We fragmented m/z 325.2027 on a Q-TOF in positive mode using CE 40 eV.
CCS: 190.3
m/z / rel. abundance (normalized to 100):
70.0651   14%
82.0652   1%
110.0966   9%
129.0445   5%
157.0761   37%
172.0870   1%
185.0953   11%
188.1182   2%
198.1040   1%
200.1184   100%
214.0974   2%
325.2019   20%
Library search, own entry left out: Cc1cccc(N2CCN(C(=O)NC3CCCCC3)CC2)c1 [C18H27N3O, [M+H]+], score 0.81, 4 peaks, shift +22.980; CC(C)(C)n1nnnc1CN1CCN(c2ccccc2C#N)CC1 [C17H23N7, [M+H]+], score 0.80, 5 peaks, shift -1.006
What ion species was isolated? [M+H]+
Monoisotopic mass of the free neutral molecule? 324.1950
Which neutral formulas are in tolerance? C16H33FOS2 (-0.8 ppm), C19H24N4O (+1.3 ppm), C11H28N6O3S (+3.3 ppm), C18H29ClN2O (-4.4 ppm), C16H34ClO2P (-9.5 ppm); 24 CHNOPSFCl formulas within 10 ppm
What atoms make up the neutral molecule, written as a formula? C19H24N4O
What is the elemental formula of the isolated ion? C19H25N4O+
Functional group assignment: amide, tertiary amine, aniline nitrogen, nitrile, benzene ring, piperidine, piperazine
Can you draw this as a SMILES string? N#Cc1ccc(N2CCN(C(=O)C34CCCN(CC3)C4)CC2)cc1
Library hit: 4-(4-{1-azabicyclo[3.2.1]octane-5-carbonyl}piperazin-1-yl)benzonitrile
